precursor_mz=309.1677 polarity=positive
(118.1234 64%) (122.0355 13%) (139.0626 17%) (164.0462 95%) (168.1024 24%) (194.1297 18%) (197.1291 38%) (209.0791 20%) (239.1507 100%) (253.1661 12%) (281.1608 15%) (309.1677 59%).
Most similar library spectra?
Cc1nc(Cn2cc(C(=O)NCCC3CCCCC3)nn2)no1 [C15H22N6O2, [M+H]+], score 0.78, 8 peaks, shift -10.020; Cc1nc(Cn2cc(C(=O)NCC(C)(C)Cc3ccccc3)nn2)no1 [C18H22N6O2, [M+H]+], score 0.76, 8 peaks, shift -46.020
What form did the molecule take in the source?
[M+H]+
Candidate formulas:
C10H21FN6O4 (-1.3 ppm), C13H20N6O3 (+2.4 ppm), C15H29ClO2S (+8.9 ppm); 25 CHNOPSFCl formulas within 10 ppm
Top-ranked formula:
C13H20N6O3
Precursor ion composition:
C13H21N6O3+
What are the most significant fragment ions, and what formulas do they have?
209.0791 C7H9N6O2+; 194.1297 C10H16N3O+; 139.0626 C5H7N4O+; 118.1234 C6H16NO+
Top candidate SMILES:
Cc1nc(Cn2cc(C(=O)NC(CO)C(C)(C)C)nn2)no1
Any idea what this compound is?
N-(1-hydroxy-3,3-dimethylbutan-2-yl)-1-[(5-methyl-1,2,4-oxadiazol-3-yl)methyl]-1H-1,2,3-triazole-4-carboxamide
Instrument:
Bruker timsTOF Pro 2
Which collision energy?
20 eV
Collision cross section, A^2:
177.3
